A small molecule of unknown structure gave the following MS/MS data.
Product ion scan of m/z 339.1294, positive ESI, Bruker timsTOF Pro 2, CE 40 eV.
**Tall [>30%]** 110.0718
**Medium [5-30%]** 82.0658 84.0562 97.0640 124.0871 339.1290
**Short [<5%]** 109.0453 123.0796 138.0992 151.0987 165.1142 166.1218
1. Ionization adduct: [M+H]+
2. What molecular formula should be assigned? C15H19FN4O2S
3. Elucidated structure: Cc1cc(F)cc(S(=O)(=O)N2CCC(c3nncn3C)CC2)c1
